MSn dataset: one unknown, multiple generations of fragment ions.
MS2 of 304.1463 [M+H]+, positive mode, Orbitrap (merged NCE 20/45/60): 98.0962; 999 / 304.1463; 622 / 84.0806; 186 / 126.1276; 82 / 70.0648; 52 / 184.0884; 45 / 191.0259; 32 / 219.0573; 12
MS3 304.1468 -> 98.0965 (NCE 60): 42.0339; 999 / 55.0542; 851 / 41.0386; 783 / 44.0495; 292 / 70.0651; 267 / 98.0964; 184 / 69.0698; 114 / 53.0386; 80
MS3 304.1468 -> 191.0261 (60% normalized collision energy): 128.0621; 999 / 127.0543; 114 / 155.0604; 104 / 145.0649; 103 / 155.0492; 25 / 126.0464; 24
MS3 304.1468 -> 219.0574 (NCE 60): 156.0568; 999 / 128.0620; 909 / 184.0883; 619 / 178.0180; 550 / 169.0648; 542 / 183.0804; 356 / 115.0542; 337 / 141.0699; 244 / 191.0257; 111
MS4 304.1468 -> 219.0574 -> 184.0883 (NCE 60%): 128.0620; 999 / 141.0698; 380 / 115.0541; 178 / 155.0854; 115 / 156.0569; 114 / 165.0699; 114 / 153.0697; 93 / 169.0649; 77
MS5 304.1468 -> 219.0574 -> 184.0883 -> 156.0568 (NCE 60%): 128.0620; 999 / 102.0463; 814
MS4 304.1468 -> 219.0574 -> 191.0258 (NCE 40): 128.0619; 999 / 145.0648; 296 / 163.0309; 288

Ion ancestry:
C18H23ClNO+ -(C12H11ClO)-> C6H12N+
C18H23ClNO+ -(C7H15N)-> C11H8ClO+
C18H23ClNO+ -(C5H11N)-> C13H12ClO+ -(Cl)-> C13H12O+ -(C2H4)-> C11H8O+
C18H23ClNO+ -(C5H11N)-> C13H12ClO+ -(C2H4)-> C11H8ClO+
Based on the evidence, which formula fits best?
C18H22ClNO
Elucidated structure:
Clc1ccc(OCCCN2CCCCC2)c2ccccc12
